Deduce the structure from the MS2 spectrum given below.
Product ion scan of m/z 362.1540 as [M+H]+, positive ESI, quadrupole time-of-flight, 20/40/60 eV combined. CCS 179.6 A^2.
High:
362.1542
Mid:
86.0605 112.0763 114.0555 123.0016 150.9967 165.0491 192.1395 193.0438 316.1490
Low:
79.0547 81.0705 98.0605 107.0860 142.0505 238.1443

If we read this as [M+H]+, the neutral should be 362.1540 - 1.0073 = 361.1467 Da.
There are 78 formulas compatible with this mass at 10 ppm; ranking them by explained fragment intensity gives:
C18H23N3O3S +2.0 ppm, 100%
C12H24N7O2PS +4.8 ppm, 98%
C17H25ClFNO4 +3.1 ppm, 94%
We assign C18H23N3O3S, which fits the MS/MS peaks best (+2.0 ppm; RDBE = 9).
Identify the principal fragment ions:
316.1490 C17H22N3OS+, loss of formic acid (or H2O + CO) (CH2O2)
193.0438 C9H9N2OS+, loss of C9H15NO2
192.1395 C12H18NO+, loss of C6H6N2O2S
165.0491 C8H9N2S+, loss of C10H15NO3
150.9967 C6H3N2OS+, loss of C12H21NO2
123.0016 C5H3N2S+, loss of C13H21NO3
114.0555 C5H8NO2+, loss of C13H16N2OS
112.0763 C6H10NO+, loss of C12H14N2O2S
86.0605 C4H8NO+, loss of C14H16N2O2S
Substructures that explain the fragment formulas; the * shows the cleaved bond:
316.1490 *C1CC2CCCCC2N1CCCc1nc(-c2cccs2)no1
193.0438 *CCCc1nc(-c2cccs2)no1
192.1395 *CCCN1C(C(*)=O)CC2CCCCC21
150.9967 *c1nc(-c2cccs2)no1
Match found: C18H23N3O3S / O=C(O)C1CC2CCCCC2N1CCCc1nc(-c2cccs2)no1
